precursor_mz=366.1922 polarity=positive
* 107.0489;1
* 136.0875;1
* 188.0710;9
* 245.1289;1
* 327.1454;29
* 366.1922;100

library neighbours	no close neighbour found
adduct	[M+H]+
formula	C20H23N5O2
fragments	188.0710 C11H10NO2+
smiles	O=C(NC1CC1)c1ccc(C(=O)N2CCCN(c3cccnn3)CC2)cc1
instrument	Orbitrap ID-X
collision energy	20% (normalized)
